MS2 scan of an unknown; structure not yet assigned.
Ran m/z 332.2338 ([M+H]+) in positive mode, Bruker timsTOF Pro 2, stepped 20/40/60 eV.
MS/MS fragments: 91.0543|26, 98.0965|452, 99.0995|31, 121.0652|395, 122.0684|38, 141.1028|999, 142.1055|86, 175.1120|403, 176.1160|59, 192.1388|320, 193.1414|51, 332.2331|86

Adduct [M+H]+ -> M = 332.2338 - 1.0073 = 331.2265 Da
Mass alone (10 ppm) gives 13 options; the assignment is C19H29N3O2, error +1.6 ppm, RDBE 7.
Interpreting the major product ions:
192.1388 C12H18NO+, loss of C7H12N2O
175.1120 C12H15O+, loss of C7H15N3O
141.1028 C7H13N2O+, loss of C12H17NO
121.0652 C8H9O+, loss of C11H21N3O
98.0965 C6H12N+, loss of C13H18N2O2
Assign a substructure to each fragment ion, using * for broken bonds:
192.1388 *NCC1(c2ccc(OC)cc2)CCC1
175.1120 *CC1(c2ccc(OC)cc2)CCC1
141.1028 *C(=O)NCC1CCNCC1
98.0965 *CC1CCNCC1
Identified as COc1ccc(C2(CNC(=O)NCC3CCNCC3)CCC2)cc1 (molecular formula C19H29N3O2).
